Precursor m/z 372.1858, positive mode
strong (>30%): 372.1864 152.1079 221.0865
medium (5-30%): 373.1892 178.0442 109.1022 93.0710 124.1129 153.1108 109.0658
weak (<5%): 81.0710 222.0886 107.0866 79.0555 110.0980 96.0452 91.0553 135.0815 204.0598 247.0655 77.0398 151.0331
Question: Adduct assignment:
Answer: [M+H]+
Question: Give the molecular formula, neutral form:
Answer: C19H25N5OS
Question: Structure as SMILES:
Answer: O=C(CC1CC2CCC(C1)N2)N1CCN(c2ncnc3sccc23)CC1
Question: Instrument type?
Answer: Bruker timsTOF Pro 2
Question: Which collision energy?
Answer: stepped 20/40/60 eV
Question: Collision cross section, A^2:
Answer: 185.6
